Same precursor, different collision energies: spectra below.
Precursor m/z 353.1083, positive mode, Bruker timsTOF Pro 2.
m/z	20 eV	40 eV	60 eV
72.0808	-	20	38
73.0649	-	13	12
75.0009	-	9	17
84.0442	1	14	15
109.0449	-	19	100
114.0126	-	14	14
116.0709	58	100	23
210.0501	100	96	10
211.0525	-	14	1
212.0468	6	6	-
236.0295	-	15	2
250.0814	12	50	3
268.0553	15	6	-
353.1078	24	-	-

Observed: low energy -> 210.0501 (C9H9FN3S+) base peak; high energy -> 109.0449 (C7H6F+) base peak.
{"adduct": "[M+H]+", "formula": "C15H17FN4O3S", "smiles": "COC(=O)NC(C)(C)C(=O)Nc1nnc(Cc2ccc(F)cc2)s1"}
